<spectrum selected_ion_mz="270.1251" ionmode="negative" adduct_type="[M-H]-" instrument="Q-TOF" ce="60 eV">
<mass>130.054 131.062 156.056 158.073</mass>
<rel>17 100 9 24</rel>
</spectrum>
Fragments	158.073 C9H8N3-, 156.056 C9H6N3-, 131.062 C8H7N2-, 130.054 C8H6N2-
Formula	C15H17N3O2
Groups	carboxylic acid; benzene ring; pyrimidine
Smiles	Cc1ccc2ncnc(NC3CCCC3C(=O)O)c2c1
